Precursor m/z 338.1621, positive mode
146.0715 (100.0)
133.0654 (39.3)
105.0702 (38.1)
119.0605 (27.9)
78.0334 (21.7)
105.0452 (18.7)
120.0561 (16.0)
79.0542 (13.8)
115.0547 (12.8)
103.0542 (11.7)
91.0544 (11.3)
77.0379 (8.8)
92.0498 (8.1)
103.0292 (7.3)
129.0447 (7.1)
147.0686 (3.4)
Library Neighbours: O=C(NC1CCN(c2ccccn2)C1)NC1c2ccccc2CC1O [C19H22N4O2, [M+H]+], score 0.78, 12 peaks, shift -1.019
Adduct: [M+H]+
Formula: C18H19N5O2
Fragments: 146.0715 C8H8N3+; 133.0654 C9H9O+; 119.0605 C7H7N2+; 105.0702 C8H9+; 78.0334 C5H4N+
Diagnostic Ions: 91.0544 = benzyl/tropylium, 77.0379 = phenyl
Smiles: N#Cc1cccnc1NCCNC(=O)NC1c2ccccc2CC1O
Instrument: Bruker timsTOF Pro 2
Collision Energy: 60 eV
Ccs: 186.4
